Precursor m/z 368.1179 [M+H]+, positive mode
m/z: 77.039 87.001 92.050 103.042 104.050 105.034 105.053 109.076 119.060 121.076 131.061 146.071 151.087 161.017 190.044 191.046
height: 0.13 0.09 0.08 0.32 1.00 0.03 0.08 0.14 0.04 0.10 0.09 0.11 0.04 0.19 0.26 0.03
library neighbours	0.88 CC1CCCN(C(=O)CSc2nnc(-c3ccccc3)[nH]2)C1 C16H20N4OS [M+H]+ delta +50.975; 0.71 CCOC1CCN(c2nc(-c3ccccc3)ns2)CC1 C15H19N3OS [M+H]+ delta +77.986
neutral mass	367.1103
formula	C18H17N5O2S
fragments	190.044 C9H8N3S+; 104.050 C7H6N+; 103.042 C7H5N+
diagnostic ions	77.039 = phenyl
smiles	CC(=O)Nc1ccc(NC(=O)CSc2nnc(-c3ccccc3)[nH]2)cc1
instrument	Bruker timsTOF Pro 2
collision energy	60 eV
ccs	192.4
